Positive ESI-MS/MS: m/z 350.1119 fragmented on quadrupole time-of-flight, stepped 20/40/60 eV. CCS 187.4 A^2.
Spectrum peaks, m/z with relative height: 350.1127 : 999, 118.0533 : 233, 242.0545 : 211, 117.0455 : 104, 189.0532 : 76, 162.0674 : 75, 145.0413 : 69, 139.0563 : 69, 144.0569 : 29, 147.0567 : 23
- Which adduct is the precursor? [M+H]+
- What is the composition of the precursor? C17H15F3N3O2+
- Identify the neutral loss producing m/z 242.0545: C7H8O
- Which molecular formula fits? C17H14F3N3O2
- Elucidated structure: COc1ccc(C(NC(=O)c2ccc3nccn3c2)C(F)(F)F)cc1
